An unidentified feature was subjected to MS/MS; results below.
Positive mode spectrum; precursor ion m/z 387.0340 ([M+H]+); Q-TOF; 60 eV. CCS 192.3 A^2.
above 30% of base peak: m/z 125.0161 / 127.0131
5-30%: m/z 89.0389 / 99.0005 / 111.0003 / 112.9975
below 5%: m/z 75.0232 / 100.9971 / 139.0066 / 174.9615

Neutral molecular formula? C16H16Cl2N2O3S. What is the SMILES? CN(CC(=O)NCc1ccc(Cl)cc1)S(=O)(=O)c1ccc(Cl)cc1. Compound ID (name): N-[(4-chlorophenyl)methyl]-2-(N-methyl-4-chlorobenzenesulfonamido)acetamide.
